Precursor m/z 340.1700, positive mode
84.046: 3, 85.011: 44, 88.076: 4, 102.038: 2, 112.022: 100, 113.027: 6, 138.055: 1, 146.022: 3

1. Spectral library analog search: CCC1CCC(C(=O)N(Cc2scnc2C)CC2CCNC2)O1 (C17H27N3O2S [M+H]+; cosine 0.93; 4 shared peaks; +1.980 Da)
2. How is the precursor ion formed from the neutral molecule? [M+H]+
3. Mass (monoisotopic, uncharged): 339.1617
4. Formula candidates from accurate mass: C21H22FNO2 (-2.2 ppm), C13H24ClF2N5O (-3.0 ppm), C16H25N3O3S (+3.1 ppm), C14H27F2N3S2 (+3.8 ppm); 40 CHNOPSFCl formulas within 10 ppm
5. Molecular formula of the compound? C16H25N3O3S
6. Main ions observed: 112.022 C5H6NS+; 88.076 C4H10NO+
7. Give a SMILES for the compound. CCCN1CC(C(=O)N(CCOC)Cc2scnc2C)CC1=O
8. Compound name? N-(2-methoxyethyl)-N-[(4-methyl-1,3-thiazol-5-yl)methyl]-5-oxo-1-propylpyrrolidine-3-carboxamide
9. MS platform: Bruker timsTOF Pro 2
10. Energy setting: 60 eV
11. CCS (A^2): 178.5
